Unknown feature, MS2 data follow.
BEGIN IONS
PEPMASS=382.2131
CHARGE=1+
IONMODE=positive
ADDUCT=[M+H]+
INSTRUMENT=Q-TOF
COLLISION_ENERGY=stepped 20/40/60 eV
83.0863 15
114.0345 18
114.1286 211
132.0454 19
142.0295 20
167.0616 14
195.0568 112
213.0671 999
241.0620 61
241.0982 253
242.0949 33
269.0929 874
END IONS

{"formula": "C22H27N3O3", "smiles": "CN(C(=O)c1ccccc1NC(=O)c1coc(C2CCC2)n1)C1CCCCC1"}
